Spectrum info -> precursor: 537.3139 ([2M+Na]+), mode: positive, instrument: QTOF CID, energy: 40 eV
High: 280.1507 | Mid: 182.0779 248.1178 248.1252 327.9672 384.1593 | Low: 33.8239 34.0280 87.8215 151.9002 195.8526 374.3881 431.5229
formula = C13H23NO4
groups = carboxylic acid; amide; methoxy; pyrrolidine
smiles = COCC1(C(=O)O)CCCN1C(=O)CC(C)(C)C
name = 1-(3,3-dimethylbutanoyl)-2-(methoxymethyl)pyrrolidine-2-carboxylic acid
